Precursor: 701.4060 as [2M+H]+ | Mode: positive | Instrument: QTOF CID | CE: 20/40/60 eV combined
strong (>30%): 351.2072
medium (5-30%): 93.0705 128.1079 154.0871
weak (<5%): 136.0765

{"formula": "C22H26N2O2", "smiles": "c1cc(CCNC(=O)N2C3CCC2CC(O)C3)cc(-c2ccccc2)c1"}
